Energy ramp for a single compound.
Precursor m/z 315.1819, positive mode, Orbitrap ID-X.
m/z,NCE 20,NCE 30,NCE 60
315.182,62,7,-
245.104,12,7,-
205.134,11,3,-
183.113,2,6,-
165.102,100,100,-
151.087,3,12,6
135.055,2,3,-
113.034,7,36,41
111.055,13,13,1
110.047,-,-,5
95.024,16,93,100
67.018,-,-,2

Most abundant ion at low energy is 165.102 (C9H13N2O+); at high energy it is 95.024 (C4H3N2O+).
{"adduct": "[M+H]+", "formula": "C17H22N4O2", "smiles": "CCC(CC)n1nccc1C(=O)N1CC(C)Oc2ncccc21"}
